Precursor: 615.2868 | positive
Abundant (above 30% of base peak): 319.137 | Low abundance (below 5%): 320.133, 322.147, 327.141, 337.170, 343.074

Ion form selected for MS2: [2M+Na]+
Based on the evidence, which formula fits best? C13H20N4O4
MS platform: Bruker timsTOF Pro 2
CE: 40 eV
CCS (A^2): 250.6
